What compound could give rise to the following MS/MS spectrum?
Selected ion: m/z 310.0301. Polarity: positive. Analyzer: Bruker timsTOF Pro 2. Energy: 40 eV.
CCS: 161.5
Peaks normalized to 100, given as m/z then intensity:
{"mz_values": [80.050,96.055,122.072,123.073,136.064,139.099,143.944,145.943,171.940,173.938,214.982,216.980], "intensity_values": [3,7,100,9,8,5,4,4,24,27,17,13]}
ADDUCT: [M+H]+
FORMULA: C11H12BrN5O
GROUPS: amide; pyrimidine; aryl bromide
NAME: 4-bromo-N-{2-[(pyrimidin-2-yl)amino]ethyl}-1H-pyrrole-2-carboxamide
SMILES: O=C(NCCNc1ncccn1)c1cc(Br)c[nH]1
